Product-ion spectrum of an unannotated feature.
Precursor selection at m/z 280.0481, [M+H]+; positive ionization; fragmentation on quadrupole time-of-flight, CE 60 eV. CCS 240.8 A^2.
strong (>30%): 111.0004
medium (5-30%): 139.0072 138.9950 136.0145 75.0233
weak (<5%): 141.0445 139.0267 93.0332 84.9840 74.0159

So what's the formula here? C12H10ClN3O3. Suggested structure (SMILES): COC(=O)c1n[nH]cc1NC(=O)c1ccccc1Cl.
